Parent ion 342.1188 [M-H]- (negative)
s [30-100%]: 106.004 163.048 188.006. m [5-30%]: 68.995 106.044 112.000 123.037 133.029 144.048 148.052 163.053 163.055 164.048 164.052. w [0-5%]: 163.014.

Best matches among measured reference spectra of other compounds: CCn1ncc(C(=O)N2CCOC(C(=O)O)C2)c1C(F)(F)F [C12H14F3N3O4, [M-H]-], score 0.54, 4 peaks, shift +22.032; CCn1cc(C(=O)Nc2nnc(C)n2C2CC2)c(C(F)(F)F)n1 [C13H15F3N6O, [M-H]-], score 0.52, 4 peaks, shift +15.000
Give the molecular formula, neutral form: C14H16F3N5O2
Label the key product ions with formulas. 188.006 C6HF3N3O-, 163.048 C6H6F3N2-, 148.052 C7H6N3O-, 123.037 C6H4FN2-, 68.995 CF3-
Canonical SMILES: c1ccn(C2C(O)CC2NC(=O)c2cn(CC)nc2C(F)(F)F)n1
Instrument: Bruker timsTOF Pro 2
Collision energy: 60 eV
CCS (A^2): 175.7
